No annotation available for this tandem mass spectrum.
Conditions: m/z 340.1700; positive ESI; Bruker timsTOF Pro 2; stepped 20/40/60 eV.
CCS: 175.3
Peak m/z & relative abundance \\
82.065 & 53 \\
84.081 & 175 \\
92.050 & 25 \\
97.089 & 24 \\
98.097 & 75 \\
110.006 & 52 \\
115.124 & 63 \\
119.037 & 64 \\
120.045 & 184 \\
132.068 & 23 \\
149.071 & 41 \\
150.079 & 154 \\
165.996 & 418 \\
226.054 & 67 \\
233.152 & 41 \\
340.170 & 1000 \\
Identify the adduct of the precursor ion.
[M+H]+
Elemental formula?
C16H25N3O3S
Groups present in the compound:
amide; secondary amine; aniline nitrogen; sulfonamide; benzene ring; piperidine
Any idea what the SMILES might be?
CCCS(=O)(=O)Nc1ccccc1C(=O)NCC1CCCNC1
Which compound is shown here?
N-[(piperidin-3-yl)methyl]-2-(propane-1-sulfonamido)benzamide
